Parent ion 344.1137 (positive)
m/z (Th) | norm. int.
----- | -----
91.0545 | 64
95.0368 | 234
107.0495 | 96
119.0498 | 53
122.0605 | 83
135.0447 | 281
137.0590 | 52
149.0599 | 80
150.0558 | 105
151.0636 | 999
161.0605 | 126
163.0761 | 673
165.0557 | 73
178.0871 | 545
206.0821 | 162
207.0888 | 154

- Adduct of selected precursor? [M+H]+
- Neutral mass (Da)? 343.1056
- Formula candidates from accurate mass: C18H17NO6 (+2.4 ppm), C11H20ClF2N5OS (+5.6 ppm), C12H22ClNO8 (+8.8 ppm); 69 CHNOPSFCl formulas within 10 ppm
- Write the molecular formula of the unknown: C18H17NO6
- Annotate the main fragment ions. 206.0821 C11H12NO3+, 178.0871 C10H12NO2+, 161.0605 C10H9O2+, 151.0636 C8H9NO2+, 150.0558 C8H8NO2+, 135.0447 C8H7O2+, 107.0495 C7H7O+, 95.0368 C5H5NO+
- Which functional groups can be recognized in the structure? amide, benzene ring
- Best-matching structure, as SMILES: CC(Oc1ccc2c(c1)OCO2)C(=O)Nc1ccc2c(c1)OCCO2
- Instrument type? Bruker timsTOF Pro 2
- Collision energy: 40 eV
- Collision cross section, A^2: 184.2
